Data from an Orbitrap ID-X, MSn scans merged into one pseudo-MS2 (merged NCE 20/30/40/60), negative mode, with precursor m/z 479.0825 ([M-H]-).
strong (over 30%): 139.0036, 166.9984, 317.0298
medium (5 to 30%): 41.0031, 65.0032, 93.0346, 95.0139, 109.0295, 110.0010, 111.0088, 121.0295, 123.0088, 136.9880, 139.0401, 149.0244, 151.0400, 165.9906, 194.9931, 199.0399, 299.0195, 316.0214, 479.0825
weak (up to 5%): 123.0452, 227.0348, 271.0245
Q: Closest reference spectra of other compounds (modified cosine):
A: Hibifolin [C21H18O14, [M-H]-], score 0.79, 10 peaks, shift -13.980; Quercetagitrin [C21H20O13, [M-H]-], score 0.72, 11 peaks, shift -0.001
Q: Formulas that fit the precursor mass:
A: C21H20O13 (-1.3 ppm), C10H21F5N6O6S2 (+2.8 ppm), C21H17ClN8O2S (+2.9 ppm); 244 CHNOPSFCl formulas within 5 ppm
Q: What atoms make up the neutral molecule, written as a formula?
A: C21H20O13
Q: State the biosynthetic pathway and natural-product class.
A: Shikimates and Phenylpropanoids > Flavonoids
Q: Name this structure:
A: Gossypin
Q: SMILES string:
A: O=c1c(O)c(-c2ccc(O)c(O)c2)oc2c(OC3OC(CO)C(O)C(O)C3O)c(O)cc(O)c12
Q: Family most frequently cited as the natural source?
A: Crassulaceae
